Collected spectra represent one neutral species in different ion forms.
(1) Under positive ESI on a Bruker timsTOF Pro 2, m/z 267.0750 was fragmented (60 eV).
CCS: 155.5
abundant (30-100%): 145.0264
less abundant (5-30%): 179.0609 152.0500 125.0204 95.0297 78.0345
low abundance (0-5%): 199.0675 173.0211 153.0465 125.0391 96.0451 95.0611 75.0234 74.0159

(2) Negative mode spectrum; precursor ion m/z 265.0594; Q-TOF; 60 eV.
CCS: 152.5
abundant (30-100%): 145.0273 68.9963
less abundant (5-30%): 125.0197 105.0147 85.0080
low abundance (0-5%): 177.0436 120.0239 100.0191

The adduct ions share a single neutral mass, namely 266.0677 from 267.0750 as [M+H]+, 266.0667 from 265.0594 as [M-H]-.
- Write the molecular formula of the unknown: C13H9F3N2O
- Major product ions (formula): from the [M-H]- precursor, 145.0273 C7H4F3-, 125.0197 C7H3F2-, 105.0147 C7H2F-, 85.0080 C7H-, 68.9963 CF3-
- Structural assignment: O=C(Nc1cccnc1)c1ccccc1C(F)(F)F
